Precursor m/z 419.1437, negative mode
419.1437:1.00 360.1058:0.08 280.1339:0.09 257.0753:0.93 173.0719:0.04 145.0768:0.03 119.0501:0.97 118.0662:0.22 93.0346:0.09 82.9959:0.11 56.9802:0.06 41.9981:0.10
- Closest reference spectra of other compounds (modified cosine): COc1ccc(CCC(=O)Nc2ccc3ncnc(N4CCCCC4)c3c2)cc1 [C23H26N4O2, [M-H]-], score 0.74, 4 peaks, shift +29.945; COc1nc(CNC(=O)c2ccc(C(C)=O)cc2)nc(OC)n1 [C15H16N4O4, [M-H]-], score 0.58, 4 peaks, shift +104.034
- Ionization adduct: [M-H]-
- Formula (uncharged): C24H24N2O3S
- Assign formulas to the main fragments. 360.1058 C22H18NO2S-; 280.1339 C18H18NO2-; 257.0753 C14H13N2OS-; 119.0501 C8H7O-; 118.0662 C8H8N-; 93.0346 C6H5O-; 82.9959 C4H3S-; 41.9981 CNO-
- Going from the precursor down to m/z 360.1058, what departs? C2H5NO
- Key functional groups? amide, methoxy, benzene ring, thiophene
- Please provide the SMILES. COc1ccc(CCC(=O)Nc2ccc3c(c2)CN(C(=O)c2cccs2)CC3)cc1
- Instrument: Orbitrap ID-X, MSn scans merged into one pseudo-MS2
- CE: NCE 20/40/45/60 merged
